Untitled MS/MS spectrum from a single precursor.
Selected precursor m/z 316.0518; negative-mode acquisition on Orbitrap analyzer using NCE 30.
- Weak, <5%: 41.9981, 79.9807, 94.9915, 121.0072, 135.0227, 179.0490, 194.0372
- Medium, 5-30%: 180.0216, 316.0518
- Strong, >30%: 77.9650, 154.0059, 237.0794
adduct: [M-H]-
precursor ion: C12H15ClN3O3S-
fragments: 237.0794 C12H14ClN2O-; 180.0216 C9H7ClNO-; 154.0059 C7H5ClNO-; 79.9807 H2NO2S-; 77.9650 NO2S-
formula: C12H16ClN3O3S
rdbe: 6
smiles: NS(=O)(=O)N1CCCN(C(=O)c2ccc(Cl)cc2)CC1
